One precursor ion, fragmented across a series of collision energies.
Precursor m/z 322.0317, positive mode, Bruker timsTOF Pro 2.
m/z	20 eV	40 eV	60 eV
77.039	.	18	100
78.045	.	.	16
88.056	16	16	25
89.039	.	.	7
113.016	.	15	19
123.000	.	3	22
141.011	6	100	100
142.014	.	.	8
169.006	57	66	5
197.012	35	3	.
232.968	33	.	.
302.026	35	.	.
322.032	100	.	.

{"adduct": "[M+H]+", "fragments": "302.026 C12H13ClNO4S+; 232.968 C8H6ClO4S+; 123.000 C7H4Cl+; 113.016 C6H6Cl+; 88.056 C4H7FN+; 77.039 C6H5+", "formula": "C12H13ClFNO4S", "smiles": "Cc1c(Cl)cc(C(=O)O)cc1S(=O)(=O)N1CCC(F)C1"}
